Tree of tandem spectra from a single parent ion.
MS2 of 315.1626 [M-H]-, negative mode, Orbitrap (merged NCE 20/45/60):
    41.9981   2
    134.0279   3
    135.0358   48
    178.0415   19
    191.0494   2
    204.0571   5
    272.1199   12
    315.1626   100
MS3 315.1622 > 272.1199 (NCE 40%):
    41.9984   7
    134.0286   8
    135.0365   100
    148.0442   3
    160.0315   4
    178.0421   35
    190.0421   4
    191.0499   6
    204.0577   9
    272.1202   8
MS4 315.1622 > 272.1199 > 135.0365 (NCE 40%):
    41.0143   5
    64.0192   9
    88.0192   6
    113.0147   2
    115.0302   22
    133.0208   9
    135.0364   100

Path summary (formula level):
C17H20FN4O- -(C2H5N)-> C15H15FN3O- -(C8H11NO)-> C7H4FN2-
FORMULA: C17H21FN4O
SMILES: C1CCC2(CCN(C)CC2)N1C(=O)c1cc(F)cc2[nH]cnc12
